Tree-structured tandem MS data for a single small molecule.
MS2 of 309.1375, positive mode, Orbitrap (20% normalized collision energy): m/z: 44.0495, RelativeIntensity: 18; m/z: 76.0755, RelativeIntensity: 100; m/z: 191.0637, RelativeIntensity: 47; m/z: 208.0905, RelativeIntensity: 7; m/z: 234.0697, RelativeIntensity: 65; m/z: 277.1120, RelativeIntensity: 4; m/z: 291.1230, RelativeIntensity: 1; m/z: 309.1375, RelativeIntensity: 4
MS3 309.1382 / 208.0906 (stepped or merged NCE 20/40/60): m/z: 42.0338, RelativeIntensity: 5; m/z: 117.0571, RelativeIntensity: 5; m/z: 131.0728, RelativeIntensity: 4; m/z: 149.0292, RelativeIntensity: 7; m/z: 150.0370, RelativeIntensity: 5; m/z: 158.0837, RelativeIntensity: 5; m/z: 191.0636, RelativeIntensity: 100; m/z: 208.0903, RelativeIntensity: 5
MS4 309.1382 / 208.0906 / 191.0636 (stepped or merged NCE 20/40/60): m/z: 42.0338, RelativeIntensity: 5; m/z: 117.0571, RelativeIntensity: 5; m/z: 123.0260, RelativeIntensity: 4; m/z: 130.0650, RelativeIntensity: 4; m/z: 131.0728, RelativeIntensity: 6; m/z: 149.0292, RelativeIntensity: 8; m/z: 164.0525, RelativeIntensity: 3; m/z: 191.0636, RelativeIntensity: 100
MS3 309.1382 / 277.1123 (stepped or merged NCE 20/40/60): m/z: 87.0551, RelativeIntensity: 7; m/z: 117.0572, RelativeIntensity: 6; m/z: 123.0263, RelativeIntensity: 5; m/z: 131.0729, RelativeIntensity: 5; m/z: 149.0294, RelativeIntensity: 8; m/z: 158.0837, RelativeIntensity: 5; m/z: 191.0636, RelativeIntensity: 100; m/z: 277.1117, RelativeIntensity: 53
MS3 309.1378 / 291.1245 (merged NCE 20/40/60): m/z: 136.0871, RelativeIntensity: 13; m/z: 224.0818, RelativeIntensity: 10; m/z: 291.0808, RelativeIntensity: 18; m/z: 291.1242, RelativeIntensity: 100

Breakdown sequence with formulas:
C14H21N4O2S+, minus C4H7NO2 gives C10H14N3S+, minus H3N gives C10H11N2S+
C14H21N4O2S+, minus CH4O gives C13H17N4OS+
Ion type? [M+H]+
Molecular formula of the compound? C14H20N4O2S
Best-matching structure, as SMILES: COCCNC(=O)NCCc1ccc(-c2cnn(C)c2)s1
